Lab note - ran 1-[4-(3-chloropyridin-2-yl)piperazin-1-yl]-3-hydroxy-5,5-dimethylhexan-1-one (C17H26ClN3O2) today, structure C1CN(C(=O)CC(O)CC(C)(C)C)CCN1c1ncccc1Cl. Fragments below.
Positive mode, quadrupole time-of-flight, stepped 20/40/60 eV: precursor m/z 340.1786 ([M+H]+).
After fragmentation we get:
Abundant (>30%):
155.0379 [C7H8ClN2+], 198.0800 [C9H13ClN3+], 322.1684 [C17H25ClN3O+], 340.1788 [C17H27ClN3O2+]
Less abundant (5-30%):
111.9959 [C5H3ClN+], 182.0495 [C8H9ClN3+], 224.0594 [C10H11ClN3O+], 266.1059 [C13H17ClN3O+]
Low abundance (<5%):
83.0866 [C6H11+], 119.0610 [C7H7N2+], 128.0269, 129.0225 [C5H6ClN2+], 153.0221 [C7H6ClN2+], 181.0533 [C9H10ClN2+], 196.0645 [C9H11ClN3+], 240.0902 [C11H15ClN3O+]
CCS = 184.7
